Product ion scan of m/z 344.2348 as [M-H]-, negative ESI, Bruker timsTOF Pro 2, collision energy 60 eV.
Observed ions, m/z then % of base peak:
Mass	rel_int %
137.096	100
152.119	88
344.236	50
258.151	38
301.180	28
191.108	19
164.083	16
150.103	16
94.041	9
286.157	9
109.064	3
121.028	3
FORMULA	C20H31N3O2
SMILES	CC(C)Cc1cc(NC(=O)CC23CC4CC(CC(O)(C4)C2)C3)n(C)n1
